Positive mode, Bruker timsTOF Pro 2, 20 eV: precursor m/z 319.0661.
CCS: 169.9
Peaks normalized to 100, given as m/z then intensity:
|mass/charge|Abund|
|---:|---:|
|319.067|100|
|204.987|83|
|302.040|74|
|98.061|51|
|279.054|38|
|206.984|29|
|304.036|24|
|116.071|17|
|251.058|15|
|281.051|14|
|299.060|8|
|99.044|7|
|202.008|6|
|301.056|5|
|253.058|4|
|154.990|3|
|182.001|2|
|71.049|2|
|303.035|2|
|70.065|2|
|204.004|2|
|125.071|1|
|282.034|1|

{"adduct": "[M+H]+", "formula": "C13H13ClF2N2O3", "smiles": "O=C1CCC(NC(=O)c2cc(Cl)ccc2OC(F)F)CN1", "name": "5-chloro-2-(difluoromethoxy)-N-(6-oxopiperidin-3-yl)benzamide"}
